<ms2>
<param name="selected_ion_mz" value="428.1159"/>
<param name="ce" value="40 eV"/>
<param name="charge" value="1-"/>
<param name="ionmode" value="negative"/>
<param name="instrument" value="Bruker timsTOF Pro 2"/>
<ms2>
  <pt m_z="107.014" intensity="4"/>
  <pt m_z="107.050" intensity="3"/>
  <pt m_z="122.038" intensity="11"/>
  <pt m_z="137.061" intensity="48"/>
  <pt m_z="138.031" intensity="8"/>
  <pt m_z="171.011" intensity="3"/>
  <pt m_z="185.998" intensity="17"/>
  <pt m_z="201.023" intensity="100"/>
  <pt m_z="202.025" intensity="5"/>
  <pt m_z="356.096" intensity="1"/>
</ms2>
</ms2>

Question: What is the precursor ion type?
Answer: [M-H]-
Question: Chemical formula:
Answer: C22H23NO6S
Question: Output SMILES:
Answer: c1ccc2ccccc2c1C(NS(=O)(=O)c1ccc(OC)c(OC)c1)C(=O)OCC
Question: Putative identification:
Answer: ethyl 2-(3,4-dimethoxybenzenesulfonamido)-2-(naphthalen-1-yl)acetate
